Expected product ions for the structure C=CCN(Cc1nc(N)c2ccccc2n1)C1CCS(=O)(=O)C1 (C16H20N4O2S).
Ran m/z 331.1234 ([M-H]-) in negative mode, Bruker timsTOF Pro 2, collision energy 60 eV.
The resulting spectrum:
peakList <- data.frame(Mz = c(78.9875, 90.0346, 116.0401, 117.0458, 130.0527, 142.0416, 144.0565, 144.0588, 156.0565, 157.0656, 158.0728, 158.0771),
  int = c(3, 3, 4, 100, 3, 39, 8, 4, 91, 67, 36, 7),
  assignment = c("CH3O2S-", NA, NA, NA, "C8H6N2-", "C8H4N3-", "C8H6N3-", NA, "C9H6N3-", NA, "C9H8N3-", NA))
